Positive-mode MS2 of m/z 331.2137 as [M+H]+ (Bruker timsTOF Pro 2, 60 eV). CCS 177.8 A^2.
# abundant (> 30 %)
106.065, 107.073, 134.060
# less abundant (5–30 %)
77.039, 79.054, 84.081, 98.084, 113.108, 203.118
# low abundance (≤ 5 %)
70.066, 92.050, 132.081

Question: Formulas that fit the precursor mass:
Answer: C15H27FN4O3 (-0.9 ppm), C9H28FN8O2P (+2.2 ppm), C18H26N4O2 (+2.6 ppm), C18H34OS2 (+4.0 ppm); 20 CHNOPSFCl formulas within 10 ppm
Question: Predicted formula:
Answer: C18H26N4O2
Question: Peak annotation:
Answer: 203.118 C12H15N2O+, 134.060 C8H8NO+, 113.108 C6H13N2+, 107.073 C7H9N+, 106.065 C7H8N+, 84.081 C5H10N+, 79.054 C6H7+, 77.039 C6H5+
Question: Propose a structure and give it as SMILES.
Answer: Cc1ccc(CC(=O)N2CCN(C(C)C(=O)NC3CC3)CC2)cn1
